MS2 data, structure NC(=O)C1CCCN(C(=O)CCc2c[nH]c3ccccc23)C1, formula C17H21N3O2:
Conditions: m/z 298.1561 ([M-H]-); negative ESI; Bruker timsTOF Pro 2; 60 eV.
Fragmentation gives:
• 127.088,100 <C6H11N2O->
• 116.053,11
• 116.048,5
CCS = 163.6
